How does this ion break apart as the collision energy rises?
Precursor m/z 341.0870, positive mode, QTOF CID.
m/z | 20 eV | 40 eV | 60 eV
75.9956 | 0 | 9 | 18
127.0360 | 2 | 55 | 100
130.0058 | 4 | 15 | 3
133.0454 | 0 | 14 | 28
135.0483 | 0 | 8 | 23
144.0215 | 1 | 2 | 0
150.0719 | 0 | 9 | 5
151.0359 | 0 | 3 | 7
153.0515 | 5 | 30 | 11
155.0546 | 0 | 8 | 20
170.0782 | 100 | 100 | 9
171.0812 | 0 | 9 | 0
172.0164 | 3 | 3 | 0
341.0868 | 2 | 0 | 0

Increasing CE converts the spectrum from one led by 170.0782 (C9H10F2N+) to one led by 127.0360 (C7H5F2+).
Give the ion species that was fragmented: [M+H]+
Exercise: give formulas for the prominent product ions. 170.0782 C9H10F2N+, 155.0546 C8H7F2N+, 153.0515 C9H7F2+, 135.0483 C8H6FN+, 130.0058 C5H5ClNO+, 127.0360 C7H5F2+, 75.9956 C2H3ClN+
Which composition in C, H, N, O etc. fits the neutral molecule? C16H15ClF2N2O2
Which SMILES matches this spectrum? Cc1noc(Cl)c1CCC(=O)NC1CC1c1c(F)cccc1F
